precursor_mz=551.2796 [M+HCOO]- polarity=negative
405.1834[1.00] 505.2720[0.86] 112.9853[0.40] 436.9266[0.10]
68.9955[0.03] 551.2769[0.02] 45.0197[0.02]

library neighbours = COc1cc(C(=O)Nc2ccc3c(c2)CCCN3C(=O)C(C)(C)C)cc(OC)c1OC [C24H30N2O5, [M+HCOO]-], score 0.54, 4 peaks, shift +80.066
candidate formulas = C27H42N2O5S (-0.1 ppm), C35H38O3 (-1.4 ppm), C20H42N8O3S2 (-1.4 ppm), C18H42ClF2N8O2P (-2.2 ppm), C27H45ClF2O2S (+3.4 ppm); 90 CHNOPSFCl formulas within 5 ppm
formula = C27H42N2O5S
groups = lactam; ketone; alcohol; thiazole; epoxide
name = Ixabepilone
smiles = CC(=Cc1csc(C)n1)C1CC2OC2(C)CCCC(C)C(O)C(C)C(=O)C(C)(C)C(O)CC(=O)N1
instrument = Orbitrap ID-X
collision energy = NCE 15
